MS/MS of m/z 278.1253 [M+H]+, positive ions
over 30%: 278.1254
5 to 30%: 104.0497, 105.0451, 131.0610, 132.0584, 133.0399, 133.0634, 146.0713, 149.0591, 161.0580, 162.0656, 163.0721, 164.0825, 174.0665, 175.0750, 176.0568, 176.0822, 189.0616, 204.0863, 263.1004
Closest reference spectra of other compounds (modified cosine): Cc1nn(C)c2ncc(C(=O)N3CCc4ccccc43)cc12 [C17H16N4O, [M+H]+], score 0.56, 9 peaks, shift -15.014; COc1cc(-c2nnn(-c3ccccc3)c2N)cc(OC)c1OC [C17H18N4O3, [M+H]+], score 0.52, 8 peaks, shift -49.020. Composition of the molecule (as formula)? C12H15N5O3. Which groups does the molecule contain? amide; methoxy; benzene ring. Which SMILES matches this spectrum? CCOCC(=O)Nc1ccc(OC)c(-n2cnnn2)c1. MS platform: Bruker timsTOF Pro 2. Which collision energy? stepped 20/40/60 eV. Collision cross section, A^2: 170.6.
